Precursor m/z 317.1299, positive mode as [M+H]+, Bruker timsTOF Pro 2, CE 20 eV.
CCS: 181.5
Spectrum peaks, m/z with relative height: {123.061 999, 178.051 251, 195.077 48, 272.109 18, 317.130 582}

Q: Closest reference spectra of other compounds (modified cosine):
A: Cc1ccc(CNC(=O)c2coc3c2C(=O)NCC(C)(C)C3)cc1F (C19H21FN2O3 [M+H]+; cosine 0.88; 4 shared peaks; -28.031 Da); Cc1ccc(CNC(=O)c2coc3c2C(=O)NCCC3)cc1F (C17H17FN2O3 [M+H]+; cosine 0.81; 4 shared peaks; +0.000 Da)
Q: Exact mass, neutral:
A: 316.1223
Q: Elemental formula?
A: C17H17FN2O3
Q: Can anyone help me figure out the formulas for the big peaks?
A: 195.077 C9H11N2O3+; 178.051 C9H8NO3+; 123.061 C8H8F+
Q: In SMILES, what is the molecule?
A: Cc1ccc(CNC(=O)c2ccc(OCC(N)=O)cc2)cc1F
